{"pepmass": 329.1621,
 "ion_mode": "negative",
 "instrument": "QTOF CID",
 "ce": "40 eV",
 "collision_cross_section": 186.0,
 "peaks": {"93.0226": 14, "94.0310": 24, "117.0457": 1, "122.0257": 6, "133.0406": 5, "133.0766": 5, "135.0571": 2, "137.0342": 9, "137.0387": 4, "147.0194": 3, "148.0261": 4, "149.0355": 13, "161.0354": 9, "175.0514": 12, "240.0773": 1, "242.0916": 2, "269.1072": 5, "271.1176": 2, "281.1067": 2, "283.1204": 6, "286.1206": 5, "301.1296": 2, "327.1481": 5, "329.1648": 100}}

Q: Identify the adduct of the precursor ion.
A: [M-H]-
Q: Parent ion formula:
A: C17H21N4O3-
Q: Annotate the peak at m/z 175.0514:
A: C9H7N2O2-
Q: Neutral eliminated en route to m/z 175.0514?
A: C8H14N2O
Q: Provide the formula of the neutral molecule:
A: C17H22N4O3
Q: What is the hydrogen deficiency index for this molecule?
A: 9
Q: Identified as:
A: 5-[(3S,4R)-3-(ethoxymethyl)-4-(1-methyl-1H-pyrazol-4-yl)pyrrolidine-1-carbonyl]pyridin-3-ol
Q: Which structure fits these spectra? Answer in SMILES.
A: CCOCC1CN(C(=O)c2cncc(O)c2)CC1c1cnn(C)c1
